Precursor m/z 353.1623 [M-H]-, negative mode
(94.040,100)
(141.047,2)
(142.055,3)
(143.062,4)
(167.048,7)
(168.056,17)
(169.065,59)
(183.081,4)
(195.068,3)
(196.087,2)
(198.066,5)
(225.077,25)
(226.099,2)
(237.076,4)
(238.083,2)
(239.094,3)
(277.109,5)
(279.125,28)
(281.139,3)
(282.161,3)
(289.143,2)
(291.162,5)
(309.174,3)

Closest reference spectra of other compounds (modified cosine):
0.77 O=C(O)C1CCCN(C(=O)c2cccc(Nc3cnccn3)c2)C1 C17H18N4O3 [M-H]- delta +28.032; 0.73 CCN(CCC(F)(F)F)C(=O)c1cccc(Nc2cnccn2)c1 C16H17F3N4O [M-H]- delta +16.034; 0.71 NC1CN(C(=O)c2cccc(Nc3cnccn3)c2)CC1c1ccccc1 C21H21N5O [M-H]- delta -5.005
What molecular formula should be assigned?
C19H22N4O3
Elemental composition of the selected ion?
C19H21N4O3-
Main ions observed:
291.162 C18H19N4-, 279.125 C16H15N4O-, 277.109 C16H13N4O-, 225.077 C12H9N4O-, 183.081 C13H11O-, 168.056 C10H6N3-, 143.062 C9H7N2-, 94.040 C4H4N3-
Which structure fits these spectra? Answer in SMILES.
O=C(O)CCC1CCCCN1C(=O)c1cccc(Nc2cnccn2)c1
Instrument:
Bruker timsTOF Pro 2
Energy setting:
60 eV
CCS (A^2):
184.3
